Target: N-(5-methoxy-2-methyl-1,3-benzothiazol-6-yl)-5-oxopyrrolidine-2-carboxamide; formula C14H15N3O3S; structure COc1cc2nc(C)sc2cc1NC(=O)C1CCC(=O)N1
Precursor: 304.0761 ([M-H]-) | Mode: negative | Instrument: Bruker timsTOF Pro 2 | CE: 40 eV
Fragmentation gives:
[
• 205.0080   1000 C9H5N2O2S-
• 178.0185   185
• 304.0780   74 C14H14N3O3S-
• 162.0014   70 C8H4NOS-
]
Collision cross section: 173.2
